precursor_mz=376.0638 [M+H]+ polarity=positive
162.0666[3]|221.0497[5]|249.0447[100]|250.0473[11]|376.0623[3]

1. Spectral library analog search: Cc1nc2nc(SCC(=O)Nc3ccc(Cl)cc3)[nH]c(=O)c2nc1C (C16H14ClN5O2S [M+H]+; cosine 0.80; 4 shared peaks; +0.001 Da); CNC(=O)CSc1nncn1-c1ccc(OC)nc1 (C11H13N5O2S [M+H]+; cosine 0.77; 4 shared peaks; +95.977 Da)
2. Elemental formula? C16H14ClN5O2S
3. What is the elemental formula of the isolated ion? C16H15ClN5O2S+
4. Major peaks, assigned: 249.0447 C10H9N4O2S+; 221.0497 C9H9N4OS+
5. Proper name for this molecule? N-(3-chlorophenyl)-2-[(6,7-dimethyl-4-oxo-3,4-dihydropteridin-2-yl)sulfanyl]acetamide
6. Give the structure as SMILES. Cc1nc2nc(SCC(=O)Nc3cccc(Cl)c3)[nH]c(=O)c2nc1C
7. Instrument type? Bruker timsTOF Pro 2
8. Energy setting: 20 eV
9. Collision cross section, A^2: 250.3
